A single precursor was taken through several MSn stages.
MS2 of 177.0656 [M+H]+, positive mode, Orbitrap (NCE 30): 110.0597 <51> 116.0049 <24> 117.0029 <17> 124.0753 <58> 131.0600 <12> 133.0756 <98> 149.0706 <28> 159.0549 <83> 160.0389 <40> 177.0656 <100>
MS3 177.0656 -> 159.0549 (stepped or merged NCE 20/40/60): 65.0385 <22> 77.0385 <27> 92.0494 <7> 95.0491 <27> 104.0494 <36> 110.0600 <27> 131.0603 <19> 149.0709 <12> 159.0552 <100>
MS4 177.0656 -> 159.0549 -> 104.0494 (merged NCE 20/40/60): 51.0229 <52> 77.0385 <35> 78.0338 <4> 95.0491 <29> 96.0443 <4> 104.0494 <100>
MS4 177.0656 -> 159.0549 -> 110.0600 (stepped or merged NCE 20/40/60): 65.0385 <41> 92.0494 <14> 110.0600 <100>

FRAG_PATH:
C9H9N2O2+ -(H2O)-> C9H7N2O+ -(C2HNO)-> C7H6N+
Formula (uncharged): C9H8N2O2. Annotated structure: c1cc(C)cc2c(C(=O)O)cnn12.
